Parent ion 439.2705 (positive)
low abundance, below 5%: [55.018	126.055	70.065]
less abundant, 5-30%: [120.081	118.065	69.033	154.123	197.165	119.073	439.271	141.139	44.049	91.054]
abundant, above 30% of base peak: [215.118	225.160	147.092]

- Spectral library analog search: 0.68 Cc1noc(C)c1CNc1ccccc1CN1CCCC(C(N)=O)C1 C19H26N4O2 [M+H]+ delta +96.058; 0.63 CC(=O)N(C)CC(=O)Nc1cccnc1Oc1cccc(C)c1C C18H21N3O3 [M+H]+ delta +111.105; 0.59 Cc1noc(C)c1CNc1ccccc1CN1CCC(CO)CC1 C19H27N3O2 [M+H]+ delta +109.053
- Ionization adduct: [M+H]+
- Formula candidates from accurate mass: C25H34N4O3 (+0.3 ppm), C23H36F2N4S (+0.8 ppm), C20H43ClN4S2 (+3.3 ppm); 36 CHNOPSFCl formulas within 5 ppm
- Which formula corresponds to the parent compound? C25H34N4O3
- Deduce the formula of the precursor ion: C25H35N4O3+
- Annotate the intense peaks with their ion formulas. 225.160 C12H21N2O2+, 215.118 C13H15N2O+, 197.165 C11H21N2O+, 154.123 C9H16NO+, 147.092 C9H11N2+, 120.081 C8H10N+, 118.065 C8H8N+, 69.033 C4H5O+
- Diagnostic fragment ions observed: 91.054 = benzyl/tropylium
- Name: 4-(4-BUTYLPIPERAZINE-1-CARBONYL)-1-(1-CYCLOPROPANECARBONYL-2,3-DIHYDRO-1H-INDOL-5-YL)PYRROLIDIN-2-ONE
- Molecular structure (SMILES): CCCCN1CCN(C(=O)C2CC(=O)N(c3ccc4c(c3)CCN4C(=O)C3CC3)C2)CC1
- Which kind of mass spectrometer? Orbitrap ID-X, MSn scans merged into one pseudo-MS2
- CE: merged NCE 20/30/40/60
